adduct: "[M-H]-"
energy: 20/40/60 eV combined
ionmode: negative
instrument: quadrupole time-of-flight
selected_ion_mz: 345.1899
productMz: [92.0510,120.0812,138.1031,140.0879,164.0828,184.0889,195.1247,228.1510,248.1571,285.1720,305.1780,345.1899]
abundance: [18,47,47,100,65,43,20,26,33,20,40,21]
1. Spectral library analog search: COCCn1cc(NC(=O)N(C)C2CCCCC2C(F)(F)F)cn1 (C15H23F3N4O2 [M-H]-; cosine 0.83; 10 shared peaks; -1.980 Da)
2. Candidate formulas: C13H26N6O5 (+2.0 ppm), C16H25F3N4O (-2.5 ppm), C18H26N4O3 (-9.6 ppm); 34 CHNOPSFCl formulas within 10 ppm
3. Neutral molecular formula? C16H25F3N4O
4. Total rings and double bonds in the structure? 5
5. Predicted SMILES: CC(C)c1nn(C)cc1NC(=O)N(C)C1CCCCC1C(F)(F)F
